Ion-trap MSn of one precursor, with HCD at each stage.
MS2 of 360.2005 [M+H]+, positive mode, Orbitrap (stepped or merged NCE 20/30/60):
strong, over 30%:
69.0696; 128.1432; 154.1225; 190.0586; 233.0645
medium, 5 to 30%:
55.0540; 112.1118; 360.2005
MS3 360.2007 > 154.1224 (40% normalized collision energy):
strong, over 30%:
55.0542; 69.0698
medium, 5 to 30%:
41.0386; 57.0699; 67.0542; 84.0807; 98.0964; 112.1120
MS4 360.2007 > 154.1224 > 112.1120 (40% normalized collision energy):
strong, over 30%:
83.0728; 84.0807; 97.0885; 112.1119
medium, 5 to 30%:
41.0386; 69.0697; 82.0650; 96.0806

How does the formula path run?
C16H25F3N5O+ -(C7H9F3N4)-> C9H16NO+ -(C2H2O)-> C7H14N+
Formula: C16H24F3N5O
Smiles: CC1(C)CCCN(C(=O)NCCNc2nccc(C(F)(F)F)n2)CC1
Name: 4,4-dimethyl-N-(2-{[4-(trifluoromethyl)pyrimidin-2-yl]amino}ethyl)azepane-1-carboxamide
